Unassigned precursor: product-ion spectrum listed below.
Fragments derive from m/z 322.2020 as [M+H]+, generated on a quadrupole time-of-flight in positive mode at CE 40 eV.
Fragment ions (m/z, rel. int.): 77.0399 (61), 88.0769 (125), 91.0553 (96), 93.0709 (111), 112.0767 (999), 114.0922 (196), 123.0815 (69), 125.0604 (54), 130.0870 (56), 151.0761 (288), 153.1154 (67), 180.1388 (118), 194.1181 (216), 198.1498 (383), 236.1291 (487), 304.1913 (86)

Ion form [M+H]+; neutral M computed as 322.2020 - 1.0073 = 321.1947.
At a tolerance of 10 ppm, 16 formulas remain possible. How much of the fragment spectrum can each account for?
C18H27NO4 +2.2 ppm, 98%
C12H28N5O3P +5.4 ppm, 82%
C11H24FN7O3 +7.0 ppm, 85%
The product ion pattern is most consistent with C18H27NO4 (mass error +2.2 ppm, RDBE 6).
Fragment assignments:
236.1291 C13H18NO3+, loss of C5H10O
198.1498 C11H20NO2+, loss of C7H8O2
194.1181 C11H16NO2+, loss of C7H12O2
151.0761 C9H11O2+, loss of C9H17NO2
114.0922 C6H12NO+, loss of C12H16O3
112.0767 C6H10NO+, loss of C12H18O3
88.0769 C4H10NO+, loss of C14H18O3
Substructures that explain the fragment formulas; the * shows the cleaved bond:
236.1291 *C1COCCN1CCOc1cccc(OC)c1
198.1498 *CCN1CCOCC1C1CCCC1O
194.1181 *CCN(*)CCOc1cccc(OC)c1
151.0761 *CCOc1cccc(OC)c1
Annotation: COc1cccc(OCCN2CCOCC2C2CCCC2O)c1, C18H27NO4
